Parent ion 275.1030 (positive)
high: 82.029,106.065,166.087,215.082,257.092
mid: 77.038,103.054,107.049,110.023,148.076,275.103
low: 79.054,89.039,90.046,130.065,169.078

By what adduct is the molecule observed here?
[M+H]+
So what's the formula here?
C14H14N2O4
What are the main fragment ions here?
257.092 C14H13N2O3+, 215.082 C12H11N2O2+, 166.087 C9H12NO2+, 106.065 C7H8N+, 82.029 C4H4NO+
Which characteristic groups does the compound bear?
carboxylic acid, amide, benzene ring
SMILES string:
O=C(O)CCc1ccc(NC(=O)Cc2ccon2)cc1
Which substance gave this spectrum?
3-{4-[2-(1,2-oxazol-3-yl)acetamido]phenyl}propanoic acid
MS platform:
Bruker timsTOF Pro 2
Energy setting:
20/40/60 eV combined
Collision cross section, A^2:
164.2
